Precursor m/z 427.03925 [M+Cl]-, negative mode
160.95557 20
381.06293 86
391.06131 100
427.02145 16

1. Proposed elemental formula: C19H18Cl2N2O3
2. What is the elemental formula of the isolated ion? C19H18Cl3N2O3-
3. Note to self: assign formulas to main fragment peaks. 391.06131 C19H17Cl2N2O3-
4. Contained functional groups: amide, lactam, benzene ring, aryl chloride
5. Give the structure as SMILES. c1(N2CCCCC2=O)cccc(NC(=O)COc2ccc(Cl)cc2Cl)c1
6. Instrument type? Orbitrap ID-X
7. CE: NCE 20
